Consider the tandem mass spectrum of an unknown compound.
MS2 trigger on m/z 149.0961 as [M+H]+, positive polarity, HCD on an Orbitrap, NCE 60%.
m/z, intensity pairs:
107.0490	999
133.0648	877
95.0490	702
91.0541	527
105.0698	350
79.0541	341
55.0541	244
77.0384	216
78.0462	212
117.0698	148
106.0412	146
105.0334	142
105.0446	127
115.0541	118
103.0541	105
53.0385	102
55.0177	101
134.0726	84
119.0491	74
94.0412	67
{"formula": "C10H12O", "smiles": "CC(C)c1cccc(=O)cc1", "name": "Nezukone"}
